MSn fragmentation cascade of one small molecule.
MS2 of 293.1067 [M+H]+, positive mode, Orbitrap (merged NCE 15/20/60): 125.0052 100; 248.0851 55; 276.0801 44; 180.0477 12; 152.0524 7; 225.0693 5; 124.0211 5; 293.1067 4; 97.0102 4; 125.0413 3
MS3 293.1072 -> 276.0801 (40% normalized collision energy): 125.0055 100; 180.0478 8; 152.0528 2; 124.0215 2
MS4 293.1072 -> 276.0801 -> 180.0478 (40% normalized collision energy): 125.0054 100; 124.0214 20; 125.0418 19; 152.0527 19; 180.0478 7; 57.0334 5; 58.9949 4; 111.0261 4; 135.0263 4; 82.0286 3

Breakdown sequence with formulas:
C13H17N4O2S+ -(H3N)-> C13H14N3O2S+ -(C4H4N2O)-> C9H10NOS+
Question: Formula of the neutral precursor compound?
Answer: C13H16N4O2S
Question: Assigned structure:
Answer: n1(CC(C)(NC(=O)c2cc(C)cs2)C(N)=O)cccn1
